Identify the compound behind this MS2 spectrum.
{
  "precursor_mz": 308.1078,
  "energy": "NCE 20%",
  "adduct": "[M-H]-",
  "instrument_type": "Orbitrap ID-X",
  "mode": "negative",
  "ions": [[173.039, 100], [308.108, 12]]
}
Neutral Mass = 309.1147
Precursor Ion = C14H18N3O3S-
Formula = C14H19N3O3S
Rdbe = 7
Smiles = n1c(C)c(S(=O)(=O)Nc2cc(CC)ccc2O)c(C)n1C
